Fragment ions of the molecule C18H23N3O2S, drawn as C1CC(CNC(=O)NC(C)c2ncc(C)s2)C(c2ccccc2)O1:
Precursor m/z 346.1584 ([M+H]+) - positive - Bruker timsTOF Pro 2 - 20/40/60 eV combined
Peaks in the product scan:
73.011 <10>  126.038 <100>  128.034 <5>  143.064 <16>  169.044 <26>  198.070 <3>
Ion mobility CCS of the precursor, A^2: 180.3
